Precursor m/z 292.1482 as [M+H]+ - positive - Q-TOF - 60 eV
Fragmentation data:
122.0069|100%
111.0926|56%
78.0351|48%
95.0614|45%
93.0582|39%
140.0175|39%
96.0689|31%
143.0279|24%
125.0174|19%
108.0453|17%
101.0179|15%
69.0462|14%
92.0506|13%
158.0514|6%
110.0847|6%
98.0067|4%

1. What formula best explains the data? C15H21N3OS
2. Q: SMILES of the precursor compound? CC(C)c1cnc(S(=O)Cc2ccccn2)n1C(C)C
